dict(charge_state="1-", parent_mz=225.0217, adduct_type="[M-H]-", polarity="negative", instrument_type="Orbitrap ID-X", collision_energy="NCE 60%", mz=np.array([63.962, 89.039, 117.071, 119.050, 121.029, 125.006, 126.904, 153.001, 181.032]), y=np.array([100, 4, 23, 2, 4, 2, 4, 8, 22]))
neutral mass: 226.0300
formula: C10H10O4S
fragments: 181.032 C9H9O2S-; 153.001 C7H5O2S-; 121.029 C7H5O2-; 117.071 C9H9-; 63.962 O2S-
smiles: O=C(O)c1ccc2c(c1)CCCS2(=O)=O
